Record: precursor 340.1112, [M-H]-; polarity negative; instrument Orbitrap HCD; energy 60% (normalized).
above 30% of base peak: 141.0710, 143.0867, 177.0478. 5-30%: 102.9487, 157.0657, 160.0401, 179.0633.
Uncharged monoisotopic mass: 341.1183
Identify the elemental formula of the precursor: C20H19ClNO2-
Peak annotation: 177.0478 C11H10Cl-; 143.0867 C11H11-; 141.0710 C11H9-
Calculated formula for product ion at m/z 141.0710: C11H9-
Which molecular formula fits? C20H20ClNO2
Ring/double-bond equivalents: 11
What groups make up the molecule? amide; ketone; benzene ring; aryl chloride
Output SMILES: c1cc(C2(C(=O)Nc3cccc(C(C)=O)c3)CCCC2)ccc1Cl
